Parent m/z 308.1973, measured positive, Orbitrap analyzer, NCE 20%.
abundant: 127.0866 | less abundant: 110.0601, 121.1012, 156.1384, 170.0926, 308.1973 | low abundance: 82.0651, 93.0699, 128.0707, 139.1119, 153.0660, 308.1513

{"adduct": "[M+H]+", "formula": "C16H25N3O3", "smiles": "CCc1nc(CNC(=O)NC2CCOC23CCCCC3)co1", "name": "3-[(2-ethyl-1,3-oxazol-4-yl)methyl]-1-{1-oxaspiro[4.5]decan-4-yl}urea"}
